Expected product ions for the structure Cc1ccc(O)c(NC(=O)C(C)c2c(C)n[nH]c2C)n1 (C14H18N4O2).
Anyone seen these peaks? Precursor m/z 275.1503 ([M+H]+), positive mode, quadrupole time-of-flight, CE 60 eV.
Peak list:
67.0424  0.04, 80.0504  0.25, 82.0657  0.15, 92.0373  0.03, 94.0658  0.03, 95.0608  0.05, 97.0764  0.06, 107.0609  0.15, 108.0450  0.18, 108.0685  0.06, 123.0924  1.00, 125.0716  0.35
Collision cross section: 163.9
